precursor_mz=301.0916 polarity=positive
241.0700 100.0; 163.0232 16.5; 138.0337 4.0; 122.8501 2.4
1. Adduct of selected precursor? [M+H]+
2. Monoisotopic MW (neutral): 300.0834
3. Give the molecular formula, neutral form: C12H11F3N4O2
4. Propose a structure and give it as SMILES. COC(C(=O)Nc1nnc(C(F)(F)F)[nH]1)c1ccccc1
5. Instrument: Bruker timsTOF Pro 2
6. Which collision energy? 20/40/60 eV combined
